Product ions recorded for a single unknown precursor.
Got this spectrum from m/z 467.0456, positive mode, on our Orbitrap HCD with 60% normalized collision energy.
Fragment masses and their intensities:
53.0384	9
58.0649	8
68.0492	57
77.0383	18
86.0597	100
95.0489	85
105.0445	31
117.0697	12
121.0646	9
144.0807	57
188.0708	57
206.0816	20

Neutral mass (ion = [M+H]+): 467.0456 - 1.0073 = 466.0383 Da.
Allowing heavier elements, C19H19IN2O4 fits at -1.4 ppm (RDBE 11).
Peak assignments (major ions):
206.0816 C11H12NO3+, loss of C8H8INO
188.0708 C11H10NO2+, loss of C8H10INO2
144.0807 C10H10N+, loss of C9H10INO4
95.0489 C6H7O+, loss of C13H13IN2O3
86.0597 C4H8NO+, loss of C15H12INO3
77.0383 C6H5+, loss of C13H15IN2O4; phenyl
68.0492 C4H6N+, loss of C15H14INO4
Here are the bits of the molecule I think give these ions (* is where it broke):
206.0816 *C1CC(O)CN1C(=O)Oc1ccccc1
188.0708 *C1CC(*)N(C(=O)Oc2ccccc2)C1
95.0489 *Oc1ccccc1
86.0597 *C1CC(O)CN1*
It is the C19H19IN2O4 compound drawn as Cc1cc(I)ccc1NC(=O)C1CC(O)CN1C(=O)Oc1ccccc1.
